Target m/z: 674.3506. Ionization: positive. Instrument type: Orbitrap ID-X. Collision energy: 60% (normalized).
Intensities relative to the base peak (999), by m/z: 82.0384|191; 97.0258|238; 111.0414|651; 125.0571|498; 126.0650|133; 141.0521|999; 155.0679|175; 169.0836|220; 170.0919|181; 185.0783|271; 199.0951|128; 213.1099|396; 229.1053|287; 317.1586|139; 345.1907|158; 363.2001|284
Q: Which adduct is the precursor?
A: [M+Na]+
Q: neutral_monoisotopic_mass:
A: 651.3619
Q: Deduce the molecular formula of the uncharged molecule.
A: C34H53NO11
Q: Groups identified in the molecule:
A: phenol, alcohol, methoxy, tertiary amine, benzene ring, piperidine
Q: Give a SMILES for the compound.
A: C(COCCOCCOCCOCCOCCOCCOC)OC1CCC2(O)C3Cc4ccc(O)c5c4C2(CCN3CC=C)C1O5
Q: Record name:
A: Naloxegol
